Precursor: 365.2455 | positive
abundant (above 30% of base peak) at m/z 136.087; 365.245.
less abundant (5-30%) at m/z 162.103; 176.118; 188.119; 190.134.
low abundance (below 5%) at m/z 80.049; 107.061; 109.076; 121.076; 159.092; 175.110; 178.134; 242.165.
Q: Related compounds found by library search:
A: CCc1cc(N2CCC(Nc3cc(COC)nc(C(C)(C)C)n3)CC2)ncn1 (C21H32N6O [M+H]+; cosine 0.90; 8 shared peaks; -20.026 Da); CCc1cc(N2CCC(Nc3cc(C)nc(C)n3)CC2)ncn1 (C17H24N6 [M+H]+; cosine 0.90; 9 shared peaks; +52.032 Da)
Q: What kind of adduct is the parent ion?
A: [M+H]+
Q: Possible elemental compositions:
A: C21H28N6 (+1.9 ppm), C17H33FN2O5 (+2.4 ppm), C19H38Cl2N2 (-8.2 ppm); 27 CHNOPSFCl formulas within 10 ppm
Q: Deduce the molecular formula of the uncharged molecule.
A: C21H28N6
Q: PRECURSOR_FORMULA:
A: C21H29N6+
Q: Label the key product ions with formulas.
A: 190.134 C11H16N3+, 188.119 C11H14N3+, 176.118 C10H14N3+, 162.103 C9H12N3+, 136.087 C7H10N3+
Q: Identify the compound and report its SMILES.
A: CCc1cc(N2CCC(Nc3nc(C4CC4)nc4c3CCC4)CC2)ncn1
Q: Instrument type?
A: Bruker timsTOF Pro 2
Q: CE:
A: 20/40/60 eV combined
Q: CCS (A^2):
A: 197.3
